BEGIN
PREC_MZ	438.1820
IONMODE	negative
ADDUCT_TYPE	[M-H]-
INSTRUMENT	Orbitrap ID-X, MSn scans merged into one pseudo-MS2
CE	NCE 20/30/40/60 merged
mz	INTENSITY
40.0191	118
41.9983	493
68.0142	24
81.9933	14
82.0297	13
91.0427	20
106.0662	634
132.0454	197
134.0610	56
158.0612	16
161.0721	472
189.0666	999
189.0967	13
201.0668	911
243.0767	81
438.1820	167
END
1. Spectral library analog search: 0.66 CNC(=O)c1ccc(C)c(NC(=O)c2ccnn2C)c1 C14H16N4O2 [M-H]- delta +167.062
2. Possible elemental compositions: C27H25N3O3 (-0.7 ppm), C19H29N5O5S (+0.8 ppm), C14H30ClF4N7S (-3.5 ppm), C25H24F3N3O (+4.8 ppm); 75 CHNOPSFCl formulas within 5 ppm
3. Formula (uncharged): C27H25N3O3
4. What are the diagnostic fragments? 41.9983 = cyanate
5. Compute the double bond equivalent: 17
6. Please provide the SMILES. Cc1cccc(N2C(=O)NC(CCC(=O)N3Cc4ccccc4-c4ccccc4C3)C2=O)c1
